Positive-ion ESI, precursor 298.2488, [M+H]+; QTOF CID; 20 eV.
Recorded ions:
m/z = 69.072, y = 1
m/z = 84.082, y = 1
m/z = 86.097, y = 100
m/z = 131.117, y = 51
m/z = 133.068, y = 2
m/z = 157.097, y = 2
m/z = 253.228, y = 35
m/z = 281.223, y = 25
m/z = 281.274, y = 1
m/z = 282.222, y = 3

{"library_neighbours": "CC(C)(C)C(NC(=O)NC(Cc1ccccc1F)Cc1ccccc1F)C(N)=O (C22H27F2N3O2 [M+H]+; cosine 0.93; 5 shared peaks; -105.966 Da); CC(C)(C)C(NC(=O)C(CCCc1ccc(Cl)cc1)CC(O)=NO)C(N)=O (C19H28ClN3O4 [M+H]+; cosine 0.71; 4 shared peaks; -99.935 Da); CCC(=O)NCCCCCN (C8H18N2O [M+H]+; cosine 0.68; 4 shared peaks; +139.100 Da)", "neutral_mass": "297.2416", "formula": "C16H31N3O2", "precursor_ion": "C16H32N3O2+", "fragments": "253.228 C15H29N2O+; 131.117 C6H15N2O+; 86.097 C5H12N+", "smiles": "N(C(=O)NCC1CCCCCCC1)C(C(N)=O)C(C)(C)C", "name": "(2S)-2-{[(cyclooctylmethyl)carbamoyl]amino}-3,3-dimethylbutanamide"}
